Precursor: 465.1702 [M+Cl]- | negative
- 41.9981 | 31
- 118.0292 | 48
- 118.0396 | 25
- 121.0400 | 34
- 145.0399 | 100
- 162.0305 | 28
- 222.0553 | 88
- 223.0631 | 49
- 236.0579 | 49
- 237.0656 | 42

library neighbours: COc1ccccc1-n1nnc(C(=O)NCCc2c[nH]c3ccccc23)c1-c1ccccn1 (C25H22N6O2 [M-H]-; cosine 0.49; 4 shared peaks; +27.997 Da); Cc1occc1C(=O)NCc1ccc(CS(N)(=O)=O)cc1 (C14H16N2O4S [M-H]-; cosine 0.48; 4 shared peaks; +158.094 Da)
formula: C25H26N4O3
smiles: CCCCCOc1ccc(C2Nc3ccccc3C(=O)N2NC(=O)c2ccncc2)cc1
name: N-(4-oxo-2-[4-(pentyloxy)phenyl]-1,4-dihydro-3(2H)-quinazolinyl)isonicotinamide
instrument: Orbitrap ID-X
collision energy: NCE 60
